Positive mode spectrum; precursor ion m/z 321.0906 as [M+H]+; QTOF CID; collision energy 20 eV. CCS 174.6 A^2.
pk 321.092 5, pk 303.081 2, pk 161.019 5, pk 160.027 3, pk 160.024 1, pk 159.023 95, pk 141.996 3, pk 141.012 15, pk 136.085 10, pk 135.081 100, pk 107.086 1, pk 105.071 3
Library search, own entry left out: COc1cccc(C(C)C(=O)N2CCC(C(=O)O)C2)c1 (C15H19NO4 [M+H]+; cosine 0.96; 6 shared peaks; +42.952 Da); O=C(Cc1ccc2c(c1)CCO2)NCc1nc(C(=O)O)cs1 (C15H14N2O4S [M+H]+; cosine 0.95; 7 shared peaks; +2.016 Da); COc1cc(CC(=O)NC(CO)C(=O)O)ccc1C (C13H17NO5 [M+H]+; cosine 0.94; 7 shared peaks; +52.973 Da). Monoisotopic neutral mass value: 320.0831. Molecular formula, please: C15H16N2O4S. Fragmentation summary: 141.012 C5H5N2OS+; 135.081 C9H11O+; 105.071 C8H9+. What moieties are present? carboxylic acid, amide, methoxy, benzene ring, thiazole. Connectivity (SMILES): c1(CC(=O)NCc2nc(C(=O)O)cs2)cc(C)ccc1OC.
